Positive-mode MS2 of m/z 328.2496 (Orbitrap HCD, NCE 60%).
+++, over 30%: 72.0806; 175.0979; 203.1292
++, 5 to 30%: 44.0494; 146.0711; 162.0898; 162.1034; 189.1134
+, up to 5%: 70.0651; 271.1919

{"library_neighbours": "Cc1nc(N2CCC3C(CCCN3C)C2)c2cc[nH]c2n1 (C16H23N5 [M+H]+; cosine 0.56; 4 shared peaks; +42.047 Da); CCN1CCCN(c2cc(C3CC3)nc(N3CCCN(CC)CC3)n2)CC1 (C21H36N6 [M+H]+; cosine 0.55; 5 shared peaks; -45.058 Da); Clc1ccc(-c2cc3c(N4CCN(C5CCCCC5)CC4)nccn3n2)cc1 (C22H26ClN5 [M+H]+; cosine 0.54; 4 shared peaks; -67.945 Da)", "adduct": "[M+H]+", "neutral_mass": "327.2423", "candidate_formulas": "C19H29N5 (+0.1 ppm), C16H30FN5O (-3.4 ppm), C18H33NO4 (+4.2 ppm)", "formula": "C19H29N5", "precursor_ion": "C19H30N5+", "fragments": "203.1292 C11H15N4+; 189.1134 C10H13N4+; 175.0979 C9H11N4+; 162.0898 C8H10N4+; 72.0806 C4H10N+", "smiles": "Cc1c(C)n(C2CCCC2)c2ncnc(N3CCCN(C)CC3)c12"}
